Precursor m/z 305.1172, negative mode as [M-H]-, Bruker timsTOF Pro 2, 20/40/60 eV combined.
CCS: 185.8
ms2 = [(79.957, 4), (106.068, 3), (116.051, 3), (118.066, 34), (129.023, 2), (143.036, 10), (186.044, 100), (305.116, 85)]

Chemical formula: C15H19ClN4O. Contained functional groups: amide; pyrrolidine; pyrazole; aryl chloride. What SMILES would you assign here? C(=O)(Cn1nc(C)c(Cl)c1C)N1CCCC1c1ccc[nH]1.
